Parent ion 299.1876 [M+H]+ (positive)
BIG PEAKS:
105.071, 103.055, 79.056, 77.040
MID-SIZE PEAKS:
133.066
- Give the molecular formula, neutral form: C17H22N4O
- Give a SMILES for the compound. c1(C)cc(C)ccc1C(=O)N1CCCC(c2nncn2C)C1
- Instrument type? Bruker timsTOF Pro 2
- CE: 60 eV
- Collision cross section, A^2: 171.5
